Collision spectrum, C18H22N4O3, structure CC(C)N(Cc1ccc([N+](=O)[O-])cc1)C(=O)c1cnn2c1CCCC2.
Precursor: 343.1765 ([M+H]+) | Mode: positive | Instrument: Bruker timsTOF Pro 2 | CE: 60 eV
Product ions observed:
strong: m/z 78.047 [C6H6+], 149.072 [C8H9N2O+]
medium: m/z 81.046 [C4H5N2+], 82.066 [C5H8N+], 89.039 [C7H5+], 121.040 [C6H5N2O+], 121.077 [C7H9N2+], 123.092 [C7H11N2+]
Ion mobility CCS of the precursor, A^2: 183.7
